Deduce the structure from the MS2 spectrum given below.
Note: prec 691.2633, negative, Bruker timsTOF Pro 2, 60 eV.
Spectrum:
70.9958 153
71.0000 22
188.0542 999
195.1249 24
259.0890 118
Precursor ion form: [2M-H]-. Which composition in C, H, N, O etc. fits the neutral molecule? C18H22N2O3S. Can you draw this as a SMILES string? CCN(CC(C)C(=O)O)C(=O)c1sc(Cc2ccccc2)nc1C.
